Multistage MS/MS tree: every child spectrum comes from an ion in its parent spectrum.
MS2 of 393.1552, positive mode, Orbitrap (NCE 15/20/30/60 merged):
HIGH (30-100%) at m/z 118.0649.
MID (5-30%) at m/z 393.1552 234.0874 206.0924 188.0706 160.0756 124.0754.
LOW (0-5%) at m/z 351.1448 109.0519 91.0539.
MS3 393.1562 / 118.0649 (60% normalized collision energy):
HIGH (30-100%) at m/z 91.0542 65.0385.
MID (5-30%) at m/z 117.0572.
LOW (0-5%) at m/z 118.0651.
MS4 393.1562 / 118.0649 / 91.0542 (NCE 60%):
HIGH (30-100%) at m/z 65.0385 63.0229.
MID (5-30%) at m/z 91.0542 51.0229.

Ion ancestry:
C21H21N4O4+, minus C13H13N3O4 gives C8H8N+, minus CHN gives C7H7+
1. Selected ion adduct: [M+H]+
2. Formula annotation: C21H20N4O4
3. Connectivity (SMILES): COc1ccccc1NC(=O)Cc1noc(C2Cc3ccccc3N2C(C)=O)n1
